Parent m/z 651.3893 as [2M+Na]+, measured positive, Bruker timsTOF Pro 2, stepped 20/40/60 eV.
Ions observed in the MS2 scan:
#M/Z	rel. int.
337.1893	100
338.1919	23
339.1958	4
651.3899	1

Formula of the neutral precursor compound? C19H26N2O2.
